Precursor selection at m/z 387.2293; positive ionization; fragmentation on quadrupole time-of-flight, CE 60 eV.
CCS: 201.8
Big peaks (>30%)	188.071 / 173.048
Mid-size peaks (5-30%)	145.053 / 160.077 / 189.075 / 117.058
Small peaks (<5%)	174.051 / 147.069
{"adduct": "[M+H]+", "formula": "C22H30N2O4", "smiles": "COc1ccc2c(c1)c(C(=O)NCC1(O)CCOC1)c(C)n2C1CCCCC1"}
